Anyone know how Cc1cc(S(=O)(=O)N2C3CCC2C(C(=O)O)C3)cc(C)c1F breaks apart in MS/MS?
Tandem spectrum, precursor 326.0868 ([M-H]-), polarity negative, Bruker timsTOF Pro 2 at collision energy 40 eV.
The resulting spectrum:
30-100%: m/z 202.035,228.050
5-30%: m/z 138.073,160.044,187.023,195.016,282.098
0-5%: m/z 123.061,164.088,326.087
Ion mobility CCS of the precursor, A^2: 172.0
